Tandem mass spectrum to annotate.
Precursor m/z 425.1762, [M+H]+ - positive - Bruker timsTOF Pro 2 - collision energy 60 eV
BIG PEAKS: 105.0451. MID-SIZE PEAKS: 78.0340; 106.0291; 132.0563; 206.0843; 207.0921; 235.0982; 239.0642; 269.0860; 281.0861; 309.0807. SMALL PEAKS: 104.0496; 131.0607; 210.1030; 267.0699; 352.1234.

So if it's [M+H]+, the molecule itself is 425.1762 - 1.0073 = 424.1689 Da.
The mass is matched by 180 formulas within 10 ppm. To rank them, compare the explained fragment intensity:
C21H24N6O2S +1.8 ppm, 98%
C12H26FN10O2PS +1.6 ppm, 97%
C18H25FN6O3S -0.9 ppm, 82%
C16H19F3N10O -1.5 ppm, 82%
Result: C21H24N6O2S explains the most MS/MS signal at +1.8 ppm, RDBE 13.
Reading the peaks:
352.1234 C18H18N5OS+, loss of C3H7NO
309.0807 C16H13N4OS+, loss of C5H12N2O
281.0861 C15H13N4S+, loss of C6H12N2O2
269.0860 C14H13N4S+, loss of C7H12N2O2
267.0699 C14H11N4S+, loss of C7H14N2O2
235.0982 C14H11N4+, loss of C7H14N2O2S
78.0340 C5H4N+, loss of C16H21N5O2S
Proposed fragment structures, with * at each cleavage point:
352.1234 *C(C)NC(=O)CSc1nnc(-c2ccncc2)n1-c1ccccc1C
309.0807 *C(=O)CSc1nnc(-c2ccncc2)n1-c1ccccc1C
281.0861 *CSc1nnc(-c2ccncc2)n1-c1ccccc1C
269.0860 *Sc1nnc(-c2ccncc2)n1-c1ccccc1C
Our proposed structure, Cc1ccccc1-n1c(SCC(=O)NC(C)C(=O)N(C)C)nnc1-c1ccncc1, matches the formula C21H24N6O2S.
